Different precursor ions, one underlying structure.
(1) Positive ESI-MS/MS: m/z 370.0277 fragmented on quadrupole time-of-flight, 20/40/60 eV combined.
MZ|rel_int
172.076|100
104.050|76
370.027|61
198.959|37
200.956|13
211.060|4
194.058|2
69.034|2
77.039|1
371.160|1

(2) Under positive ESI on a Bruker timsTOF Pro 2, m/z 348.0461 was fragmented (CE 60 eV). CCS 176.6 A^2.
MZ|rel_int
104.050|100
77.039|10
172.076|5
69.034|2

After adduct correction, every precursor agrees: 347.0385 from 370.0277 as [M+Na]+; 347.0388 from 348.0461 as [M+H]+.
Question: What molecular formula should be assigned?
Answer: C17H14ClNO3S
Question: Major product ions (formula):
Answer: from the [M+H]+ precursor, 172.076 C11H10NO+, 77.039 C6H5+
Question: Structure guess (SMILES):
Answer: Cc1oc(-c2ccccc2)nc1CS(=O)(=O)c1ccccc1Cl
